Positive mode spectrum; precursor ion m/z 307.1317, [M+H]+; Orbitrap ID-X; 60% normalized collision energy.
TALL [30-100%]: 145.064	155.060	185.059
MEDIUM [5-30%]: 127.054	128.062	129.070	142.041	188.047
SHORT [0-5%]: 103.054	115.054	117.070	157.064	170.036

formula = C20H18O3
smiles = COc1cc2ccccc2cc1C(=O)Oc1ccc(C)c(C)c1
